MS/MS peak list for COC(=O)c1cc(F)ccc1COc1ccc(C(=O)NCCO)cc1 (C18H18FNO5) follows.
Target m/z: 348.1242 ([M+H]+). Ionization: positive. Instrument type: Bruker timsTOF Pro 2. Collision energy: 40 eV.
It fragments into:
109.045 8 [C7H6F+] | 121.029 4 [C7H5O2+] | 137.040 26 [C8H6FO+] | 167.051 100 [C9H8FO2+]
Collision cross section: 189.4
